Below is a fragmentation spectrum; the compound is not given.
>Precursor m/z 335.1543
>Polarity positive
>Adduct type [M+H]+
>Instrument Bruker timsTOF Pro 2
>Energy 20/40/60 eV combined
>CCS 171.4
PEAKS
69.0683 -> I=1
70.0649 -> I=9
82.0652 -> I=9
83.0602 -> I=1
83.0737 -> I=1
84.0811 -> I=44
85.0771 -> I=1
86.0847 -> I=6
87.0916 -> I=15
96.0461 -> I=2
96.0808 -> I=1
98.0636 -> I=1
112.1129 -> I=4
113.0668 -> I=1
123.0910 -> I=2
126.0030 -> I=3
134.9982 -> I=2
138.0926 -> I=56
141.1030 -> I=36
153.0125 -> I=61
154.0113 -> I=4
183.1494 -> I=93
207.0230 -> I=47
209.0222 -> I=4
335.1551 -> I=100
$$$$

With [M+H]+ as the ion type, we get M = 335.1543 - 1.0073 = 334.1470.
With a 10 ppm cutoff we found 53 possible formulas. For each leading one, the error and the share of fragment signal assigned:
C16H22N4O2S +2.0 ppm, 96%
C15H24ClFN2O3 +3.2 ppm, 95%
C14H24FN2O4P +3.7 ppm, 98%
C13H20F2N4O4 +5.3 ppm, 97%
C9H19FN10OS +6.6 ppm, 96%
No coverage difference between C16H22N4O2S and C14H24FN2O4P was observed; formula = C16H22N4O2S (+2.0 ppm, RDBE 8).
Fragment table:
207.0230 C9H7N2O2S+, loss of C7H16N2
183.1494 C10H19N2O+, loss of C6H4N2OS
153.0125 C6H5N2OS+, loss of C10H18N2O
138.0926 C8H12NO+, loss of C8H11N3OS
84.0811 C5H10N+, loss of C11H13N3O2S
So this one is 3-{3-[3-(dimethylamino)-4-methylpyrrolidin-1-yl]-3-oxopropyl}-3H,4H-thieno[2,3-d]pyrimidin-4-one, C16H22N4O2S, with SMILES CC1CN(C(=O)CCn2cnc3sccc3c2=O)CC1N(C)C.
